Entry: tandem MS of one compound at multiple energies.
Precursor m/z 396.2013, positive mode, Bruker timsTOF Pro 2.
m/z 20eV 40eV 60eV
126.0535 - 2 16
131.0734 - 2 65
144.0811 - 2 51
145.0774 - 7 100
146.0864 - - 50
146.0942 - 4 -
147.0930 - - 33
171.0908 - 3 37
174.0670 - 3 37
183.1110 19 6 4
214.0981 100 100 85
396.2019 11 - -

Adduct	[M+H]+
Fragments	214.0981 C12H12N3O+, 183.1110 C7H14F3N2+, 174.0670 C9H8N3O+, 171.0908 C11H11N2+, 126.0535 C4H7F3N+
Formula	C19H24F3N5O
Smiles	Cc1ccc(-n2nc(NC(=O)N3CCN(CC(F)(F)F)C(C)C3)cc2C)cc1
